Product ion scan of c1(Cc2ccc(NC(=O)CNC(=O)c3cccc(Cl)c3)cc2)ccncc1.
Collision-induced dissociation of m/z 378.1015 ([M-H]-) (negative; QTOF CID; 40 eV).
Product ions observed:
{78.036, 12} / {130.030, 6} / {150.012, 66} / {183.093, 100} / {194.001, 56} / {266.094, 6}
Collision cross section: 202.2
